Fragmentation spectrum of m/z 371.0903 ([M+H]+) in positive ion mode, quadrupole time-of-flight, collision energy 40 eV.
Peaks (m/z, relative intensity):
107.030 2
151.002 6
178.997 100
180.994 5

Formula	C16H19FN2O3S2
Precursor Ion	C16H20FN2O3S2+
Smiles	C1(CNS(C)(=O)=O)CCCN(C(=O)c2cc3cc(F)ccc3s2)C1
